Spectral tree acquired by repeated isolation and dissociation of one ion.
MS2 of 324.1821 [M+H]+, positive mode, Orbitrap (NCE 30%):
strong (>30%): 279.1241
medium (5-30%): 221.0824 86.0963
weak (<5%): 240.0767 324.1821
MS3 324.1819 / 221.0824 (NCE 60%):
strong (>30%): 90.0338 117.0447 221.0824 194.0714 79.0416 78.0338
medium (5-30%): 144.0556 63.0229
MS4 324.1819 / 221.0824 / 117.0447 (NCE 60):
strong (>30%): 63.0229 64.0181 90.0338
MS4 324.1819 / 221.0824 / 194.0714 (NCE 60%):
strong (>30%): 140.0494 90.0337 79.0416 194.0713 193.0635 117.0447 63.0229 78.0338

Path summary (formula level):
C18H22N5O+, minus C5H13NO gives C13H9N4+, minus C6H4N2 gives C7H5N2+
C18H22N5O+, minus C5H13NO gives C13H9N4+, minus CHN gives C12H8N3+
{"formula": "C18H21N5O", "smiles": "CN(C)CC(C)NC(=O)c1cccc2[nH]c(-c3ccncc3)nc12"}
